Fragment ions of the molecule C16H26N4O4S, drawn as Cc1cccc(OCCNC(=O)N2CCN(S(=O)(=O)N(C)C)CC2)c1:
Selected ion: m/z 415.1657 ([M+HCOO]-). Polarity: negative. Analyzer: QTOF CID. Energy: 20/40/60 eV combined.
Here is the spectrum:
 ProductMz norm. int. assignment
   107.051      100.0     C7H7O-
   111.057        2.7   C5H7N2O-
   147.036        4.1
   149.043        3.3
   175.072        3.5
   192.081       70.2 C6H14N3O2S-
   369.161       12.8 C16H25N4O4S-
